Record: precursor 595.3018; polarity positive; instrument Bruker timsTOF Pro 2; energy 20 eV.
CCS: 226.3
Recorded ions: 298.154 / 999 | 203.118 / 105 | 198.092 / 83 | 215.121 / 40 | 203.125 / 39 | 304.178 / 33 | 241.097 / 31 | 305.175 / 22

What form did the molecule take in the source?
[2M+H]+
Based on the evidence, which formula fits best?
C17H19N3O2
Formula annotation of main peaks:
298.154 C17H20N3O2+, 241.097 C14H13N2O2+, 203.118 C12H15N2O+, 198.092 C13H12NO+
Any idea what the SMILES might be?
O=C(NCc1ccc(Cn2ccccc2=O)cc1)NC1CC1
